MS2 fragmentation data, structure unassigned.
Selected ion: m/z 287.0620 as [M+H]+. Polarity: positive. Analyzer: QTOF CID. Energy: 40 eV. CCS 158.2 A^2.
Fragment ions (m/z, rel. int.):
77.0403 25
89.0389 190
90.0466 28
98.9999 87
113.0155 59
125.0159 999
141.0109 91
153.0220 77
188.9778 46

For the [M+H]+ case the neutral comes to 287.0620 - 1.0073 = 286.0547 Da.
49 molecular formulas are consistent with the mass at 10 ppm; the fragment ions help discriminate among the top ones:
C12H15ClN2O2S +1.6 ppm, 100%
C11H15N2O3PS +2.2 ppm, 100%
C10H14N4O2S2 -3.8 ppm, 100%
C10H11FN4O3S +4.0 ppm, 100%
C12H15ClN2O2S and C10H14N4O2S2 explain the fragments about equally well. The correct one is C12H15ClN2O2S (+1.6 ppm, RDBE 6).
Diagnostic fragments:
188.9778 C7H6ClO2S+, loss of C5H10N2
125.0159 C7H6Cl+, loss of C5H10N2O2S; chlorobenzyl
113.0155 C6H6Cl+, loss of C6H10N2O2S
89.0389 C7H5+, loss of C5H11ClN2O2S
Fragment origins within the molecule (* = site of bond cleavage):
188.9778 *S(=O)(=O)c1ccc(C)cc1Cl
125.0159 *c1ccc(C)cc1Cl
113.0155 *c1ccc(*)c(Cl)c1
89.0389 *c1ccc(C)cc1*
Structure: CCC(CC#N)NS(=O)(=O)c1ccc(C)cc1Cl (C12H15ClN2O2S).
